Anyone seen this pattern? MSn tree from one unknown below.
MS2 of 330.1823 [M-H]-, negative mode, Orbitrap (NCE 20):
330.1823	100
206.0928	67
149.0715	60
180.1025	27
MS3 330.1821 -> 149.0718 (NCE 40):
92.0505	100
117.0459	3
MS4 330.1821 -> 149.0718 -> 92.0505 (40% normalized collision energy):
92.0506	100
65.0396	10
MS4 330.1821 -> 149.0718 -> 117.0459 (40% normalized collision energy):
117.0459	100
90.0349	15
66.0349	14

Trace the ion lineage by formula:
C18H24N3O3- -(C10H15NO2)-> C8H9N2O- -(C2H3NO)-> C6H6N-
C18H24N3O3- -(C10H15NO2)-> C8H9N2O- -(CH4O)-> C7H5N2-
{"formula": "C18H25N3O3", "smiles": "CNC(=O)c1ccc(NC(=O)CNC(=O)CCC2CCCC2)cc1"}
